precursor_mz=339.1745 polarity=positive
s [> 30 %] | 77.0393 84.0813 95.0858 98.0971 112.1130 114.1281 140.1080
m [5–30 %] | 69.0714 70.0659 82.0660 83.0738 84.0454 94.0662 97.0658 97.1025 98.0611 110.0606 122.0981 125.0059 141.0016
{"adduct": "[M+H]+", "formula": "C17H26N2O3S", "fragments": "114.1281 C7H16N+; 112.1130 C7H14N+; 98.0971 C6H12N+; 84.0813 C5H10N+; 77.0393 C6H5+", "diagnostic_ions": "84.0813 = tetrahydropyridinium (piperidine type), 77.0393 = phenyl", "rdbe": "6", "smiles": "CCC1CCCN(C(=O)NCCCS(=O)(=O)c2ccccc2)C1", "instrument": "Bruker timsTOF Pro 2", "collision_energy": "60 eV", "ccs": "182.0"}
